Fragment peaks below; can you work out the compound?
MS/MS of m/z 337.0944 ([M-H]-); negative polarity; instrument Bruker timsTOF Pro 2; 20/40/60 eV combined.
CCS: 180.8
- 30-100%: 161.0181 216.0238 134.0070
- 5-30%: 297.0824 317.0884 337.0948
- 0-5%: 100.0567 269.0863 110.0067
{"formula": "C15H16F2N4OS", "groups": "urea, pyridine, pyrrolidine, thiazole", "smiles": "O=C(NCc1nc(-c2ccncc2)cs1)N1CCCC1C(F)F"}
